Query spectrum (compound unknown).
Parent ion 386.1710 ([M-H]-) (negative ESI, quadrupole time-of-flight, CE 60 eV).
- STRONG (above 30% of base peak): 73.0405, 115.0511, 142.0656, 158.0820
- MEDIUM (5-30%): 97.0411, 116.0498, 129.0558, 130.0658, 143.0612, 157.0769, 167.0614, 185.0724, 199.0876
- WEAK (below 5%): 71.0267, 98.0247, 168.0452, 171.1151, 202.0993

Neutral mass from [M-H]-: 386.1710 + 1.0073 = 387.1783 Da.
Only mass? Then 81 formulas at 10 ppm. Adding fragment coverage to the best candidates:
C14H26N7O4P -0.3 ppm, 96%
C13H22FN9O4 +1.0 ppm, 96%
C20H25N3O5 -3.0 ppm, 100%
C18H24F3N3O3 +3.4 ppm, 96%
C16H21N9O3 +4.0 ppm, 100%
Although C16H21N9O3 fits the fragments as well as C20H25N3O5 does, the formula is C20H25N3O5 (-3.0 ppm, RDBE 10).
Formulas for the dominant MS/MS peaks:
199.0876 C12H11N2O-, loss of C8H13NO4
185.0724 C11H9N2O-, loss of C9H15NO4
167.0614 C11H7N2-, loss of C9H17NO5
158.0820 C7H12NO3-, loss of C13H12N2O2
142.0656 C10H8N-, loss of C10H16N2O5
129.0558 C6H9O3-, loss of C14H15N3O2
116.0498 C8H6N-, loss of C12H18N2O5
115.0511 C4H7N2O2-, loss of C16H17NO3
97.0411 C4H5N2O-, loss of C16H19NO4
Best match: CC(=O)NC(Cc1c[nH]c2ccccc12)C(=O)NCC1(C(=O)O)CCOCC1 [C20H25N3O5]
